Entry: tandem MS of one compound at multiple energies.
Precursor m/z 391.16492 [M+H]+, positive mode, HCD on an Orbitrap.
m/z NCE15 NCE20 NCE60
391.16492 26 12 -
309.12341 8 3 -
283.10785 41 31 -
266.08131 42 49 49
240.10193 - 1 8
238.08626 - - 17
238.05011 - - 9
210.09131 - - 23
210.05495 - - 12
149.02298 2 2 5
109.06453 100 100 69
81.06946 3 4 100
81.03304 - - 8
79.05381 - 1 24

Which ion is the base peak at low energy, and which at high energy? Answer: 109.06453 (C7H9O+) and 81.06946 (C6H9+), respectively.
Empirical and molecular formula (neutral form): C23H22N2O4. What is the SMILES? CCN1C(=O)c2ccccc2Oc2ccc(C(=O)NC(C)Cc3ccco3)cc21. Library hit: 10-ETHYL-N-[1-(2-FURYL)-2-PROPANYL]-11-OXO-10,11-DIHYDRODIBENZO[B,F][1,4]OXAZEPINE-8-CARBOXAMIDE.
